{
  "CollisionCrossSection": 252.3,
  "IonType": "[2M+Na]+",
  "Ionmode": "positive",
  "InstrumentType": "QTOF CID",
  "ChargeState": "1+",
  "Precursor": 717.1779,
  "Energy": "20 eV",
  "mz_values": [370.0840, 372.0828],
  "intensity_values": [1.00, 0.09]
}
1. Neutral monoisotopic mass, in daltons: 347.0940
2. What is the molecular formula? C16H17N3O4S
